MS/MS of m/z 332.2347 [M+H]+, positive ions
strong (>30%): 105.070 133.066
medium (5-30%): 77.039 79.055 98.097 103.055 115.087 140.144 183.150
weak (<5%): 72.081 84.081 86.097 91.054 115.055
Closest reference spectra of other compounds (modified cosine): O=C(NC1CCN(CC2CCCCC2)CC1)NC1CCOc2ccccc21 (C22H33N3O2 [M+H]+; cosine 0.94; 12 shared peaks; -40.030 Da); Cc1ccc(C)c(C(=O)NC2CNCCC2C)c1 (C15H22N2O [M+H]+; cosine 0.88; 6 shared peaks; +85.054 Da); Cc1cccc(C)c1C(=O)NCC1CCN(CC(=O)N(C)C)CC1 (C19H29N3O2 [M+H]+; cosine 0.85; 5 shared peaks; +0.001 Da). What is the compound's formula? C19H29N3O2. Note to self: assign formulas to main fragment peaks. 133.066 C9H9O+; 105.070 C8H9+; 98.097 C6H12N+. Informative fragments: 77.039 = phenyl. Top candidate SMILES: CC(CNC(=O)NC1CCOc2ccccc21)CN1CCCCC1. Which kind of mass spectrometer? Bruker timsTOF Pro 2. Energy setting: 60 eV.
